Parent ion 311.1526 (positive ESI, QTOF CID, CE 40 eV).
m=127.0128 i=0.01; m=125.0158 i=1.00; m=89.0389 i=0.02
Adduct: [M+H]+
Neutral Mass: 310.1448
Formula: C16H23ClN2O2
Diagnostic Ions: 125.0158 = chlorobenzyl
Smiles: CCN(Cc1cccc(Cl)c1)C(=O)NCC1(CC)COC1
